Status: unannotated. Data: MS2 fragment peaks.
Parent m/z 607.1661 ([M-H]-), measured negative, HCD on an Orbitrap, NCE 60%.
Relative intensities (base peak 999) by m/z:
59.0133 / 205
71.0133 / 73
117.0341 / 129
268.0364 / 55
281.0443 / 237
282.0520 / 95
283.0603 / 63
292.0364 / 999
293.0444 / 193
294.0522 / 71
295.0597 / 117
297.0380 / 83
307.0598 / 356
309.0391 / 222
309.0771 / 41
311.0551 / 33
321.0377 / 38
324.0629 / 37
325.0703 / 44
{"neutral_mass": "608.1741", "fragments": "309.0391 C17H9O6-; 307.0598 C18H11O5-; 292.0364 C17H8O5-; 281.0443 C16H9O5-; 59.0133 C2H3O2-", "diagnostic_ions": "59.0133 = acetate or sugar cross-ring ion", "formula": "C28H32O15", "rdbe": "13", "class": "Flavonoids / Flavonoid glycosides", "np_class": "Shikimates and Phenylpropanoids; Flavonoids; Flavones", "smiles": "COc1cc2oc(-c3ccc(O)cc3)cc(=O)c2c(O)c1C1OC(CO)C(O)C(O)C1OC1OC(CO)C(O)C(O)C1O", "name": "Spinosin"}
